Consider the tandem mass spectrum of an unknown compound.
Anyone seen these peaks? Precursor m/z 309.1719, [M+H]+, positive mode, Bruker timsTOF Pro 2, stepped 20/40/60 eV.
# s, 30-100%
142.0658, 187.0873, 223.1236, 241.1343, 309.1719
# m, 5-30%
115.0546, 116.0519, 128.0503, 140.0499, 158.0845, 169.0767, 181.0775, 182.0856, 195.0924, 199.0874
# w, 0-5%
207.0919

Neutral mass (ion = [M+H]+): 309.1719 - 1.0073 = 308.1646 Da.
The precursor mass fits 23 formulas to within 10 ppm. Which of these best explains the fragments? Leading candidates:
C18H20N4O +3.0 ppm, 97%
C8H18F2N10O +4.3 ppm, 97%
C10H24N6O3S +5.1 ppm, 56%
C11H17FN10 +8.0 ppm, 84%
Parsimony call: C18H20N4O (+3.0 ppm, RDBE 11) beats C8H18F2N10O, which covers the fragments equally but needs more heteroatom kinds.
The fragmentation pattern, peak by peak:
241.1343 C15H17N2O+, loss of C3H4N2
223.1236 C15H15N2+, loss of C3H6N2O
195.0924 C13H11N2+, loss of C5H10N2O
187.0873 C11H11N2O+, loss of C7H10N2
182.0856 C12H10N2+, loss of C6H11N2O
181.0775 C12H9N2+, loss of C6H12N2O
169.0767 C11H9N2+, loss of C7H12N2O
158.0845 C10H10N2+, loss of C8H11N2O
142.0658 C10H8N+, loss of C8H13N3O
The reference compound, OCc1cc2ccccc2nc1N1CCC(n2cccn2)CC1, has the formula C18H20N4O.
